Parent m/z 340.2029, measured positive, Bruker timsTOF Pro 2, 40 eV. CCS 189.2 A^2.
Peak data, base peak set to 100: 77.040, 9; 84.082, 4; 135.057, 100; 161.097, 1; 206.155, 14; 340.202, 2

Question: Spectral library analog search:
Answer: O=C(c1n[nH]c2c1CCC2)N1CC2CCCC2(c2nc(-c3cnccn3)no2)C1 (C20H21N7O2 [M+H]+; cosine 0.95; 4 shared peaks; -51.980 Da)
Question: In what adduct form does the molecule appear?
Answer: [M+H]+
Question: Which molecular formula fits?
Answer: C20H25N3O2
Question: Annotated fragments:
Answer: 206.155 C13H20NO+; 135.057 C7H7N2O+; 84.082 C5H10N+; 77.040 C6H5+
Question: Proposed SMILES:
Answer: CCOc1ccccc1C1CCN(C(=O)c2cc(C3CC3)[nH]n2)CC1
Question: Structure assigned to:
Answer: 1-(5-cyclopropyl-1H-pyrazole-3-carbonyl)-4-(2-ethoxyphenyl)piperidine
